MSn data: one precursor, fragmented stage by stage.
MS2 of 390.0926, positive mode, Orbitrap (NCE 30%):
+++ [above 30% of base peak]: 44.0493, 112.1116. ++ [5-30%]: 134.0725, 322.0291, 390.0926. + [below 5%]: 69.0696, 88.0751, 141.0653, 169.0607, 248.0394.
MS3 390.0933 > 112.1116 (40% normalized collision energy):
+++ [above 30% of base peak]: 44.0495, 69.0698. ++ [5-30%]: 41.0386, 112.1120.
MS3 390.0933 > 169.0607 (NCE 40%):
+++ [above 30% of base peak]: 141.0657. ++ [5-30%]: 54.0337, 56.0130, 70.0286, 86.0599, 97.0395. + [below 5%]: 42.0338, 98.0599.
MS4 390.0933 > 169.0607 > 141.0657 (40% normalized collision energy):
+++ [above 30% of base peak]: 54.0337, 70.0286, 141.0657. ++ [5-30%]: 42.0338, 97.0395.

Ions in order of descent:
C16H25INO2+ -(C9H11IO2)-> C7H14N+
Which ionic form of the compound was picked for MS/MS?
[M+H]+
Based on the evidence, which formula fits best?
C16H24INO2
What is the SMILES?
C1CCC(NCCOCCOc2ccc(C)cc2I)C1
Identify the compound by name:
N-cyclopentyl-N-{2-[2-(2-iodo-4-methylphenoxy)ethoxy]ethyl}amine
